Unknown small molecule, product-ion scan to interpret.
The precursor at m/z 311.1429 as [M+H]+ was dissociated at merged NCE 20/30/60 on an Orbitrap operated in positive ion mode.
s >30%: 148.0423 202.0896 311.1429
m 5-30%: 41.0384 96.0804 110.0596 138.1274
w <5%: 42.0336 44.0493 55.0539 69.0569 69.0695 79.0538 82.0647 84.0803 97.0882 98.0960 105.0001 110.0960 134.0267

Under [M+H]+, neutral M equals 311.1429 - 1.0073 = 310.1356 Da.
Of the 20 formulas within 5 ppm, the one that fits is C15H22N2O3S (+1.6 ppm, RDBE 6).
Fragment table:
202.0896 C9H16NO2S+, loss of C6H7NO
148.0423 C5H10NO2S+, loss of C10H13NO
138.1274 C9H16N+, loss of C6H7NO3S
110.0596 C6H8NO+, loss of C9H15NO2S
105.0001 C3H5O2S+, loss of C12H18N2O
96.0804 C6H10N+, loss of C9H13NO3S
84.0803 C5H10N+, loss of C10H13NO3S; tetrahydropyridinium (piperidine type)
69.0695 C5H9+, loss of C10H14N2O3S
41.0384 C3H5+, loss of C12H18N2O3S
Q: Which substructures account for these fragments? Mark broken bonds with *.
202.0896 *CC1CCCN(S(=O)(=O)C2CC2)C1
110.0596 *Oc1cccc(C)n1
105.0001 *S(=O)(=O)C1CC1
96.0804 *CC1CCCN(*)C1
Solution: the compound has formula C15H22N2O3S and SMILES Cc1cccc(OCC2CCCN(S(=O)(=O)C3CC3)C2)n1.
